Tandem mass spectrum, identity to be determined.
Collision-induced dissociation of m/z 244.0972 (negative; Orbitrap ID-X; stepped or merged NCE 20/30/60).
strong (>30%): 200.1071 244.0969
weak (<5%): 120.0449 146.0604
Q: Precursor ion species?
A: [M-H]-
Q: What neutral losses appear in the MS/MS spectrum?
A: CO2 (carbon dioxide) to 200.1071
Q: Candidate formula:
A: C14H15NO3
Q: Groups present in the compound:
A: carboxylic acid, amide, benzene ring
Q: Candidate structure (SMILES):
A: O=C(O)c1cccc(C(=O)NC2CC=CCC2)c1
